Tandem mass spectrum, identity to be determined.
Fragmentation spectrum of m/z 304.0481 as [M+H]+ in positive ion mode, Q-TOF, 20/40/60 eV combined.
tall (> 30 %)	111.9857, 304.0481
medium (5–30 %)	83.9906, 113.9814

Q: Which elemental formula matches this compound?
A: C10H8F3N5OS
Q: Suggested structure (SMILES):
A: O=C(c1cscn1)N1CCn2c(nnc2C(F)(F)F)C1
Q: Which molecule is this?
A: 4-[3-(trifluoromethyl)-5H,6H,7H,8H-[1,2,4]triazolo[4,3-a]pyrazine-7-carbonyl]-1,3-thiazole
